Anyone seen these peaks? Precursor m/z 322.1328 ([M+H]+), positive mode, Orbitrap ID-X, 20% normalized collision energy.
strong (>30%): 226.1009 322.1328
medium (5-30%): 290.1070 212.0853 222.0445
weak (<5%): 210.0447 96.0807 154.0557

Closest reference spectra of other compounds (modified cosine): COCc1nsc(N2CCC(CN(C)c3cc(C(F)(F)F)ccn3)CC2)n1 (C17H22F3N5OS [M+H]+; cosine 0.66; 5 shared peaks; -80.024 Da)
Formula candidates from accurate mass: C14H19N5O2S (-1.3 ppm), C14H25ClNO3P (-1.7 ppm), C13H23NO6S (+2.8 ppm), C16H20ClN3O2 (+3.5 ppm); 22 CHNOPSFCl formulas within 5 ppm
Formula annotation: C14H19N5O2S
Calculated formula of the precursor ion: C14H20N5O2S+
